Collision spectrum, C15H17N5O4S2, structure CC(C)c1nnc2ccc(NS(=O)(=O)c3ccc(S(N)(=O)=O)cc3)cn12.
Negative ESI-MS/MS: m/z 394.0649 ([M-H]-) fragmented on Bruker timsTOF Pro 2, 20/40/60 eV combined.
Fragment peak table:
large [> 30 %]: 239.130 394.066 [C15H16N5O4S2-]. medium [5–30 %]: 142.066 250.121 251.129 303.092 [C14H15N4O2S-] 330.102. small [≤ 5 %]: 156.012 [C6H6NO2S-] 172.007 175.099 [C9H11N4-] 235.098 249.114.
Ion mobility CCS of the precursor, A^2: 200.8
